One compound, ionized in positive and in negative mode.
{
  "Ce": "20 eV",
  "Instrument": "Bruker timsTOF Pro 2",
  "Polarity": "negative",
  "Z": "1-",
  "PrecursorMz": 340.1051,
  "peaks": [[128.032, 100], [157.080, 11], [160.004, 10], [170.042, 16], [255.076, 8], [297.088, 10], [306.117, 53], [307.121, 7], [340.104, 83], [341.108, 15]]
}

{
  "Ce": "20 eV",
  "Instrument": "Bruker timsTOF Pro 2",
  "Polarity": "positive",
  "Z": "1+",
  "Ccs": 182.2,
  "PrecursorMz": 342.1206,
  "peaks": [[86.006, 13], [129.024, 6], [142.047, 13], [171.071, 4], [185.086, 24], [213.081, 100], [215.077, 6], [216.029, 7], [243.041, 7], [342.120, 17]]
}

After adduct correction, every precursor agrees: 341.1124 from 340.1051 as [M-H]-; 341.1133 from 342.1206 as [M+H]+.
{"formula": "C14H17F2N5OS", "fragments": "from the [M+H]+ precursor, 216.029 C9H8F2NOS+; 213.081 C8H13N4OS+; 185.086 C7H13N4S+; 142.047 C7H6F2N+; 86.006 C3H4NS+", "smiles": "CCCCn1nnnc1CSCC(=O)Nc1ccc(F)c(F)c1"}
